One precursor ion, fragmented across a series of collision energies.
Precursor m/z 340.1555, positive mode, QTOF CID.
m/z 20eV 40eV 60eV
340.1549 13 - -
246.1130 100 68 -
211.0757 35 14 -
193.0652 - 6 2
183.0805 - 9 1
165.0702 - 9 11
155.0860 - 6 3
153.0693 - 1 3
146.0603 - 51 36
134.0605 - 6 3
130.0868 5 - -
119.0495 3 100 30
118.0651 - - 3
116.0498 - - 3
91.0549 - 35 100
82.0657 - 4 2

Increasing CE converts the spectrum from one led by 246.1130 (C14H16NO3+) to one led by 91.0549 (C7H7+).
adduct: [M+H]+
fragments: 246.1130 C14H16NO3+, 211.0757 C14H11O2+, 165.0702 C13H9+, 146.0603 C9H8NO+, 119.0495 C8H7O+, 91.0549 C7H7+
formula: C20H21NO4
smiles: O=C(O)C1CCN(C(=O)c2ccccc2COc2ccccc2)CC1
